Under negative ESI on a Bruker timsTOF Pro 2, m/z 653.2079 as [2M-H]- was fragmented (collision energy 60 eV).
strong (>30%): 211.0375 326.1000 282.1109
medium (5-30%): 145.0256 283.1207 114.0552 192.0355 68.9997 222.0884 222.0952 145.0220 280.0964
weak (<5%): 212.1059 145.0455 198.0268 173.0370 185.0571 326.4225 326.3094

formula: C16H16F3NO3
fragments: 282.1109 C15H15F3NO-; 211.0375 C11H6F3O-; 145.0455 C10H6F-; 114.0552 C5H8NO2-
smiles: C(F)(F)(F)c1ccccc1C1CC1C(=O)N1CCCC1C(=O)O
name: 1-{2-[2-(trifluoromethyl)phenyl]cyclopropanecarbonyl}pyrrolidine-2-carboxylic acid
